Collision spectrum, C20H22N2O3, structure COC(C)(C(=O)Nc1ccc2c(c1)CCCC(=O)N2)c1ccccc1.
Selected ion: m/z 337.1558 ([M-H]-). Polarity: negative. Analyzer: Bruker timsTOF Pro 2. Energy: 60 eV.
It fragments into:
<m_z>117.034 119.058 157.040 157.065 157.088 159.056 175.088 201.068</m_z>
<I>21 10 55 8 8 100 8 32</I>
<label>"C8H5O-" "" "C9H5N2O-" "" "" "C9H7N2O-" "C10H11N2O-" "C11H9N2O2-"</label>
